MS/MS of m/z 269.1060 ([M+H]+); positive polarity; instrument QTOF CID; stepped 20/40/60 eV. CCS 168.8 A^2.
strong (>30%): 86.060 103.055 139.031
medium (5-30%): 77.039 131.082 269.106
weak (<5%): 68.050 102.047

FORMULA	C13H17ClN2O2
GROUPS	amide; alcohol; secondary amine; benzene ring; pyrrolidine; aryl chloride
SMILES	CC(NC(=O)C1CC(O)CN1)c1ccc(Cl)cc1
